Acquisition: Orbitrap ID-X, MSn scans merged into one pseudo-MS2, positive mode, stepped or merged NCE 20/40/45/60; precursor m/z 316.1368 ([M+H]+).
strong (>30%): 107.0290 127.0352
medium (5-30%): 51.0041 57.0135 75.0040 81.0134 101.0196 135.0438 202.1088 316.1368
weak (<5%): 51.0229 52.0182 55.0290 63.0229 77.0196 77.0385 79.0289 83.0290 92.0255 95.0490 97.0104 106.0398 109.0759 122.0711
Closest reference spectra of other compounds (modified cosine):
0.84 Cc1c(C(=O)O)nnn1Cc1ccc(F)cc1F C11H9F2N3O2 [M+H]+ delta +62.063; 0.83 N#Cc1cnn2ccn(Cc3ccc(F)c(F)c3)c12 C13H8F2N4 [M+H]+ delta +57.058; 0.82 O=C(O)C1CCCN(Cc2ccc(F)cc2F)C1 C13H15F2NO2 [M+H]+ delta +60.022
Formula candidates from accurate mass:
C16H15F2N5 (-0.1 ppm), C10H23ClFN5OS (-0.2 ppm), C10H17N7O5 (+1.3 ppm), C15H19F2NO4 (+4.2 ppm); 18 CHNOPSFCl formulas within 5 ppm
What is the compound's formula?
C16H15F2N5
Inferred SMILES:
c1cnc(NCc2ccc(F)cc2F)nc1-n1nc(C)cc1C
